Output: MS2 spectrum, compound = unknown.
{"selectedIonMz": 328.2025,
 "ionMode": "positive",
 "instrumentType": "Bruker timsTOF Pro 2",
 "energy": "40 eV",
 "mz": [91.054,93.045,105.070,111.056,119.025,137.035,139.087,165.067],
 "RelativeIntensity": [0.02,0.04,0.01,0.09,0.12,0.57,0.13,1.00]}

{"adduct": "[M+H]+", "formula": "C19H25N3O2", "smiles": "CCn1cc(NC(=O)NC(C)(C)CCc2ccccc2)ccc1=O"}
